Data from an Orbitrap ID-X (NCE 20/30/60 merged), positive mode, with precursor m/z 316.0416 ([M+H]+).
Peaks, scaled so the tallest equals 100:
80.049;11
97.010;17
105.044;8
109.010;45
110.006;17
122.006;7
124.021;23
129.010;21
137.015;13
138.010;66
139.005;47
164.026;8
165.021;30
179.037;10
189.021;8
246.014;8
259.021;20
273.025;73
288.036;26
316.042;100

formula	C14H10ClN5S
rdbe	12
groups	aniline nitrogen; benzene ring; thiophene; aryl chloride
smiles	C1=C(c2cccs2)Nc2nnnn2C1c1ccc(Cl)cc1
